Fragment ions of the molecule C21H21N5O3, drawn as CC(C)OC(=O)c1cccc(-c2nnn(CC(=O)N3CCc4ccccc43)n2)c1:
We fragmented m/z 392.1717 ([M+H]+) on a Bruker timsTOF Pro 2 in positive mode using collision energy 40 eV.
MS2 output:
TALL: [89.040 [C7H5+], 117.035 [C8H5O+], 145.040, 187.087, 215.093 [C11H11N4O+]]
SHORT: [144.069]
